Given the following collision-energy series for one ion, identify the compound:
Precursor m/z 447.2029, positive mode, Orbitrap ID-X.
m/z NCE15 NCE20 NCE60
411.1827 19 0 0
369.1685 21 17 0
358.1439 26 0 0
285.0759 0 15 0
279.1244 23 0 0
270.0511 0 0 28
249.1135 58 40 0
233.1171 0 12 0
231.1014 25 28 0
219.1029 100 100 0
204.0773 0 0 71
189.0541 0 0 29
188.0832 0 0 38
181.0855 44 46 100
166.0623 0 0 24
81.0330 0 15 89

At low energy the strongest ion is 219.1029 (C13H15O3+), but at high energy 181.0855 (C10H13O3+) outgrows it.
{"adduct": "[M+H]+", "fragments": "411.1827 C24H27O6+; 279.1244 C15H19O5+; 249.1135 C14H17O4+; 233.1171 C14H17O3+; 231.1014 C14H15O3+; 219.1029 C13H15O3+; 204.0773 C12H12O3+; 189.0541 C11H9O3+", "formula": "C24H30O8", "np_class": "Shikimates and Phenylpropanoids; Lignans; Furofuranoid lignans", "smiles": "COc1cc(C2OCC3C(c4cc(OC)c(OC)c(OC)c4)OCC23)cc(OC)c1OC", "name": "Yangambin"}
